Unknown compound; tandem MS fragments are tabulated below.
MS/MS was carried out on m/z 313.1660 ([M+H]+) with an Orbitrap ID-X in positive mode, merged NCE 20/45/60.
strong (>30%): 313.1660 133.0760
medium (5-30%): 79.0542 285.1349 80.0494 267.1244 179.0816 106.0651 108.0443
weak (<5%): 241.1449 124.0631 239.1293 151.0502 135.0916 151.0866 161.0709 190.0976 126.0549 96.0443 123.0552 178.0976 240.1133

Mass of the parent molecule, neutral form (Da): 312.1586
Major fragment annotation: 285.1349 C15H17N4O2+, 267.1244 C15H15N4O+, 179.0816 C9H11N2O2+, 133.0760 C8H9N2+, 80.0494 C5H6N+
Fragment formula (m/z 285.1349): C15H17N4O2+
So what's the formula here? C17H20N4O2
2D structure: CCOc1cc(CNC(=O)c2ncnc3c2CCCC3)ccn1
